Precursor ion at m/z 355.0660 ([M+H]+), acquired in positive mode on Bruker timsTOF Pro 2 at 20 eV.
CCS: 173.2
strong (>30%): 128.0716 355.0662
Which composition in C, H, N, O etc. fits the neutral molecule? C15H19BrN2O3. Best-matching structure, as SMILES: CN(Cc1ccccc1Br)C(=O)CN1CCC(C(=O)O)C1.
